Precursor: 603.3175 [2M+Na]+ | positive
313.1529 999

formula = C16H22N2O3
precursor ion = C32H44N4NaO6+
fragments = 313.1529 C16H22N2NaO3+
instrument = Bruker timsTOF Pro 2
collision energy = stepped 20/40/60 eV
ccs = 246.2
